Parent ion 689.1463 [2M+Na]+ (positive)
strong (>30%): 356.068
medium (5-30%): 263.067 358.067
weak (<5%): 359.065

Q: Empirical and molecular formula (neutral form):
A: C15H15N3O4S
Q: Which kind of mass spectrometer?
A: Bruker timsTOF Pro 2
Q: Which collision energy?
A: stepped 20/40/60 eV
Q: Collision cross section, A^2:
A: 253.7
